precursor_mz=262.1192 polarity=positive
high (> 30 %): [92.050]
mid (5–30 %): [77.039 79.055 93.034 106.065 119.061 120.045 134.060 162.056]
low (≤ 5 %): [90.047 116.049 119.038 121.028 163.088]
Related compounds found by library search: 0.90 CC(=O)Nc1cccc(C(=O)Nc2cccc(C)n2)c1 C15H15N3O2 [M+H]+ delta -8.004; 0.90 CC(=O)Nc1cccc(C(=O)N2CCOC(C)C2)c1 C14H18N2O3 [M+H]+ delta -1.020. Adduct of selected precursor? [M+H]+. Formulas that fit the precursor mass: C10H16FN3O4 (-2.1 ppm), C13H15N3O3 (+2.2 ppm), C12H20ClNO3 (-4.8 ppm), C8H16ClN7O (+5.5 ppm), C13H15F4N (-8.2 ppm); 15 CHNOPSFCl formulas within 10 ppm. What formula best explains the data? C13H15N3O3. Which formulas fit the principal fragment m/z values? 134.060 C8H8NO+, 106.065 C7H8N+, 92.050 C6H6N+, 79.055 C6H7+, 77.039 C6H5+. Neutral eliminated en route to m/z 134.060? C5H8N2O2. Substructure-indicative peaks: 77.039 = phenyl. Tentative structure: CC(=O)Nc1cccc(C(=O)N2CCNC(=O)C2)c1. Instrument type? Bruker timsTOF Pro 2. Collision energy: 60 eV. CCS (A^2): 154.7.
